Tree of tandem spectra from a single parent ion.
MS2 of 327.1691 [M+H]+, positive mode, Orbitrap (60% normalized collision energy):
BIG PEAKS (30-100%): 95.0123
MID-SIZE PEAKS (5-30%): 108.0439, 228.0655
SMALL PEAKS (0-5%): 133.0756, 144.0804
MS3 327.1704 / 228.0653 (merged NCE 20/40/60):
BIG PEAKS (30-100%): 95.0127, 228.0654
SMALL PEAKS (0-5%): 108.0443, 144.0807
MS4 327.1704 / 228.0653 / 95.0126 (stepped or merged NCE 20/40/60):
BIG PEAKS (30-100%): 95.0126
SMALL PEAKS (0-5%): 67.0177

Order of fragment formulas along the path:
C19H23N2O3+, minus C6H13N gives C13H10NO3+, minus C8H7NO gives C5H3O2+
formula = C19H22N2O3
smiles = CN(C(=O)c1ccco1)c1ccccc1C(=O)NC1CCCCC1
name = N-[2-(cyclohexylcarbamoyl)phenyl]-N-methylfuran-2-carboxamide
